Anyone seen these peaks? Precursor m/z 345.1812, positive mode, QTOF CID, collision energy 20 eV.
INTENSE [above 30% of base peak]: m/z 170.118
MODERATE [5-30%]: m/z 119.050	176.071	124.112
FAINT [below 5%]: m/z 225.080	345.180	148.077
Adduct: [M+H]+
Formula: C19H24N2O4
Rdbe: 9
Smiles: c1cccc(C(=O)NCC(=O)N2C(C(=O)O)CC3CCCCC32)c1C
